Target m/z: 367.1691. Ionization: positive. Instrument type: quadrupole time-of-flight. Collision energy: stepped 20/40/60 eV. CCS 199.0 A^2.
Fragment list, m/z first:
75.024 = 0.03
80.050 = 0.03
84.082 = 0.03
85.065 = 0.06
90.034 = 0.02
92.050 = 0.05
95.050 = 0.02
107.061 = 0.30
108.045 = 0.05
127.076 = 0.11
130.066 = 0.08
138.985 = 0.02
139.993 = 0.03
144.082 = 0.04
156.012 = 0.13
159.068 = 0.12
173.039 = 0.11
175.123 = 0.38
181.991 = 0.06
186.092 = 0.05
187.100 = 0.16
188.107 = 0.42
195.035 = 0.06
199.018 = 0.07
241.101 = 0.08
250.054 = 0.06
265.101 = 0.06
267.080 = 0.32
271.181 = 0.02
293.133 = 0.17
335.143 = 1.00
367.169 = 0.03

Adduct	[M+H]+
Neutral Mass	366.1613
Formula	C18H26N2O4S
Smiles	N(C1CCCC1)S(=O)(=O)c1ccc(NC(=O)CC2(OC)CCC2)cc1
